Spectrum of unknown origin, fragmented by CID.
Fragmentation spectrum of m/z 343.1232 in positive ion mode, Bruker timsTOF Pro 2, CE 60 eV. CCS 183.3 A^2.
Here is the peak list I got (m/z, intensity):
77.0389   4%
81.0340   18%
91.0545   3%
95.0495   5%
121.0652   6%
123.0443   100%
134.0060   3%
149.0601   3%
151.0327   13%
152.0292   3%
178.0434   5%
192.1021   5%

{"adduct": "[M+H]+", "neutral_mass": "342.1150", "precursor_ion": "C17H19N4O2S+", "fragments": "178.0434 C8H8N3S+, 123.0443 C7H7O2+, 81.0340 C5H5O+", "formula": "C17H18N4O2S", "rdbe": "11", "groups": "amide; aniline nitrogen; piperazine; furan; thiophene; pyrimidine", "smiles": "Cc1cc(C(=O)N2CCN(c3ncnc4ccsc34)CC2)c(C)o1"}
